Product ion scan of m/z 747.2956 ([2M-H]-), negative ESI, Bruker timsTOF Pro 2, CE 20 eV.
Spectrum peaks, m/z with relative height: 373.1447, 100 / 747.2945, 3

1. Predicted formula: C16H26N2O6S
2. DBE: 5
